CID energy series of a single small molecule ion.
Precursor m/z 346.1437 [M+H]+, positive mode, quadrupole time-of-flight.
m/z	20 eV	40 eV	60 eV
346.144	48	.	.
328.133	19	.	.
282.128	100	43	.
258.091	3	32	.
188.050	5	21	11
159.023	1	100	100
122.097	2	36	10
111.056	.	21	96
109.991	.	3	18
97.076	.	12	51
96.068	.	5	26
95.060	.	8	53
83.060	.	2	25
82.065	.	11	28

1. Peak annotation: 328.133 C14H22N3O4S+; 282.128 C13H20N3O2S+; 258.091 C10H16N3O3S+; 122.097 C8H12N+; 97.076 C5H9N2+; 96.068 C5H8N2+; 95.060 C5H7N2+; 83.060 C4H7N2+
2. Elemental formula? C14H23N3O5S
3. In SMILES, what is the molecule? Cc1cnn(C)c1S(=O)(=O)N1CCC(O)(C(C)(C)C(=O)O)CC1
